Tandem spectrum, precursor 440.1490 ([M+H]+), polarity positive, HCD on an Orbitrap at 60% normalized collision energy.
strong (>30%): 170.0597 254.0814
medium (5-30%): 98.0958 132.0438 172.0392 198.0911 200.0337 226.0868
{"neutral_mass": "439.1420", "precursor_ion": "C27H22NO5+", "formula": "C27H21NO5", "smiles": "C(=O)(OCC(=O)c1cccc2ccccc12)c1cccc(N2C(=O)C3CC=CCC3C2=O)c1"}
